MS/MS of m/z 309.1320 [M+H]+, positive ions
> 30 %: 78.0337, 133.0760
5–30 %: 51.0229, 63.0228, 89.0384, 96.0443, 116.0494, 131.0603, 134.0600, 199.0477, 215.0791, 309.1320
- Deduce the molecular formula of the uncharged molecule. C15H15F3N4
- Which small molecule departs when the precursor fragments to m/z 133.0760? C7H7F3N2
- Unsaturation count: 9
- Functional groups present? pyridine, trifluoromethyl
- Putative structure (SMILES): CN(c1ccc(C(F)(F)F)cn1)C1CN(c2ccccn2)C1
- Which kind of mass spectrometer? Orbitrap ID-X, MSn scans merged into one pseudo-MS2
- Energy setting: merged NCE 20/30/40/45/60
